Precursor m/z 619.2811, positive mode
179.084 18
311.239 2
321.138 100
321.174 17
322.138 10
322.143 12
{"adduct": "[2M+Na]+", "neutral_mass": "298.1463", "formula": "C13H22N4O2S", "smiles": "CCc1nc(CNC(=O)NCC(=O)NCC(C)C)cs1", "instrument": "Bruker timsTOF Pro 2", "collision_energy": "40 eV", "ccs": "242.6"}
